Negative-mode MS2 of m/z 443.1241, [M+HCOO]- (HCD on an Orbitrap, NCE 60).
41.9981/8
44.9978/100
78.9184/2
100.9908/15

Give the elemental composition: C19H19ClN6O2
Which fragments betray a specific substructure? 41.9981 = cyanate
Determine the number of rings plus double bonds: 13
Molecular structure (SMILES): Cn1ncc2c1CCN(C(=O)c1ccc(Cn3cc(Cl)cn3)cc1)C2C(N)=O
